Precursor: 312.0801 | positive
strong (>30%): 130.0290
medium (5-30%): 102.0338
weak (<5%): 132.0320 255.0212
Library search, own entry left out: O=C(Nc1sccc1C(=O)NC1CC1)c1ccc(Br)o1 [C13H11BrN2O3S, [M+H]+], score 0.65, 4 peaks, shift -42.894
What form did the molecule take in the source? [M+H]+
Elemental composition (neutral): C16H13N3O2S
Q: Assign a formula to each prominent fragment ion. 255.0212 C13H7N2O2S+, 130.0290 C8H4NO+, 102.0338 C7H4N+
Title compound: 2-(3-cyanobenzamido)-N-cyclopropylthiophene-3-carboxamide
Can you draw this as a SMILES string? N#Cc1cccc(C(=O)Nc2sccc2C(=O)NC2CC2)c1
MS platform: Bruker timsTOF Pro 2
Collision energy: 40 eV
CCS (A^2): 177.2
